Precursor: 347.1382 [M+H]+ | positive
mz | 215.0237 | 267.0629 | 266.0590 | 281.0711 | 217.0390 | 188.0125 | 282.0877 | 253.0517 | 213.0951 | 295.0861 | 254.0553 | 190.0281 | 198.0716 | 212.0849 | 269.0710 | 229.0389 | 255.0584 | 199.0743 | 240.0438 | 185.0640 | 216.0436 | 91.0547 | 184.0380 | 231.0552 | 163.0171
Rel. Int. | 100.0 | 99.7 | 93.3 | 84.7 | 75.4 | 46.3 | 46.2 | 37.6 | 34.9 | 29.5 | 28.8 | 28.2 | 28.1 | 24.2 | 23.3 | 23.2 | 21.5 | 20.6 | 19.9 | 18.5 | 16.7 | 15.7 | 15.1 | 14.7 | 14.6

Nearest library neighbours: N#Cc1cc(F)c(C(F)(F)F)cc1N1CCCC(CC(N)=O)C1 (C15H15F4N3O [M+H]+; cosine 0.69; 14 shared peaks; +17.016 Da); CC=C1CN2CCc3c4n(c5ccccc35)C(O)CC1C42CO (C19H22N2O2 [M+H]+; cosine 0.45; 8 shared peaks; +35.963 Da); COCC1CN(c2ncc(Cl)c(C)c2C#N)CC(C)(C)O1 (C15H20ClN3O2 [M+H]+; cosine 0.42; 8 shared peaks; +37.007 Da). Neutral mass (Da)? 346.1304. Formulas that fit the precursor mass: C16H18F4N2O2 (+1.4 ppm), C13H28ClFN2OS2 (-1.8 ppm), C13H23ClN6OS (-9.6 ppm), C14H26F3O2PS (-9.8 ppm); 79 CHNOPSFCl formulas within 10 ppm. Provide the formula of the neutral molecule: C16H18F4N2O2. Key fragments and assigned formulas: 295.0861 C15H11F4N2+, 282.0877 C15H12F4N+, 266.0590 C14H8F4N+, 253.0517 C13H7F4N+, 213.0951 C14H12FN+. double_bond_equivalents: 7. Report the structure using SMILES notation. CC1(CO)CN(c2cc(C(F)(F)F)c(F)cc2C#N)CC1(C)CO. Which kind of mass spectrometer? Bruker timsTOF Pro 2. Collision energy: 60 eV. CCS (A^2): 173.6.
